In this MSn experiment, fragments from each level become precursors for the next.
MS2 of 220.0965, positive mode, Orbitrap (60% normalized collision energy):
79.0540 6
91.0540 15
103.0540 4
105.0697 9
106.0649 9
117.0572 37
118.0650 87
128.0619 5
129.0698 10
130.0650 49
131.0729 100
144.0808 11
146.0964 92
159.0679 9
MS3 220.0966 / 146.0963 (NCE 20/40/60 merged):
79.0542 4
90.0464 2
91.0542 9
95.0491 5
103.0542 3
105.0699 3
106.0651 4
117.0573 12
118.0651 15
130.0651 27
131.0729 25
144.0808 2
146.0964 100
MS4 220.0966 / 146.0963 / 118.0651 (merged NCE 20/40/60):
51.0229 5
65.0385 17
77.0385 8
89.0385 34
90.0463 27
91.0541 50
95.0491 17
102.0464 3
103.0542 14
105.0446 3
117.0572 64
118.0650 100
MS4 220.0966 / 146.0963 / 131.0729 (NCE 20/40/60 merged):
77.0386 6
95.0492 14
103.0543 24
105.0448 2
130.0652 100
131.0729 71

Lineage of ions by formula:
C12H14NO3+, minus C2H2O3 gives C10H12N+, minus C2H4 gives C8H8N+
C12H14NO3+, minus C2H2O3 gives C10H12N+, minus CH3 gives C9H9N+
Name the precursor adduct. [M+H]+. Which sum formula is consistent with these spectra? C12H13NO3. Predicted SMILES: OC(=O)CN1C(=O)CCCc2ccccc21.
